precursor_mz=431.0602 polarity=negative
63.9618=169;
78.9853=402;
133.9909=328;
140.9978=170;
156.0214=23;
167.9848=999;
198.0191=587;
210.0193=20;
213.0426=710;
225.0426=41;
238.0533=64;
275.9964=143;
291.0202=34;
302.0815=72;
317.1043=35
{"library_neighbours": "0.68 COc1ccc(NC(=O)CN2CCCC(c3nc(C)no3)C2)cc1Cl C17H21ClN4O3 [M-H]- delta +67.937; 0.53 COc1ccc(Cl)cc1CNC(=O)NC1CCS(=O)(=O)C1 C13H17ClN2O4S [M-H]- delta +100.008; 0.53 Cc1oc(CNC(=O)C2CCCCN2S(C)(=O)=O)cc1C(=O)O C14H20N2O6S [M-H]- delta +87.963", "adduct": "[M+Cl]-", "formula": "C18H21ClN2O4S", "groups": "amide; methoxy; sulfonamide; benzene ring; aryl chloride", "smiles": "O(C)c1ccc(NC(=O)CN(CCc2ccccc2)S(C)(=O)=O)cc1Cl", "instrument": "Orbitrap ID-X", "collision_energy": "NCE 60"}
